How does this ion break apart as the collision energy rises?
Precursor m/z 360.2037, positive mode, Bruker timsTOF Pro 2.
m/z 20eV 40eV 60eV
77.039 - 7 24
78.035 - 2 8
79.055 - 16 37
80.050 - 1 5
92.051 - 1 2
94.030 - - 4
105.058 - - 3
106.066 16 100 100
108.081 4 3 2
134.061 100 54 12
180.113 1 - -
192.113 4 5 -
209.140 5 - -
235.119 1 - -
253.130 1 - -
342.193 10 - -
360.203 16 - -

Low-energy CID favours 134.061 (C8H8NO+), whereas high-energy CID favours 106.066 (C7H8N+).
- Ion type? [M+H]+
- Main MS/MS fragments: 134.061 C8H8NO+; 106.066 C7H8N+; 79.055 C6H7+; 77.039 C6H5+
- What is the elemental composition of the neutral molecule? C18H25N5O3
- Assigned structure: O=c1n(C)nc(C2CC(O)C(CNC(=O)c3cccn3C3CC3)C2)n1C
